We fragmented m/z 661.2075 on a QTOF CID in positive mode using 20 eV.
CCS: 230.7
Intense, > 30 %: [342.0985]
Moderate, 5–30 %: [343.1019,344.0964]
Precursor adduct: [2M+Na]+. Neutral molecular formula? C16H18ClN3O2.
